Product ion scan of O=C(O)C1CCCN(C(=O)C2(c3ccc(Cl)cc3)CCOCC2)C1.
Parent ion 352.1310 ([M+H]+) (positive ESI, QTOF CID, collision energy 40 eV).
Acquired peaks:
125.016 89
129.070 15
137.016 35
139.031 50
142.078 13
151.032 44
165.048 100
167.027 15
167.063 8
177.047 28
195.058 55
